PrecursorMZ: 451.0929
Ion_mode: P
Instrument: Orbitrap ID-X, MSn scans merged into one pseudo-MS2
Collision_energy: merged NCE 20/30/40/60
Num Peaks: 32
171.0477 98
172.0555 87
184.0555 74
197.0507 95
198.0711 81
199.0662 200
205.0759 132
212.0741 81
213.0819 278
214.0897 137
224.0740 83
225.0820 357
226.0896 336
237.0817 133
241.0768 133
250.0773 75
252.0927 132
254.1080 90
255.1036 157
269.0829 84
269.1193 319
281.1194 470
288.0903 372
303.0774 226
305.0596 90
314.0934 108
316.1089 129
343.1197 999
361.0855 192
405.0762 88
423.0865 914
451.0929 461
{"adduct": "[M+H]+", "neutral_mass": "450.0853", "candidate_formulas": "C17H16FN6O6P (+0.7 ppm), C14H29Cl2N4O2PS2 (+2.1 ppm), C22H21F2O4PS (-2.2 ppm); 189 CHNOPSFCl formulas within 5 ppm", "formula": "C17H16FN6O6P", "precursor_ion": "C17H17FN6O6P+", "fragments": "225.0820 C14H10FN2+, 213.0819 C13H10FN2+, 199.0662 C12H8FN2+", "class": "Phenylpyridines", "smiles": "Cn1nnc(-c2ccc(-c3ccc(N4CC(COP(=O)(O)O)OC4=O)cc3F)cn2)n1", "name": "Tedizolid phosphate"}
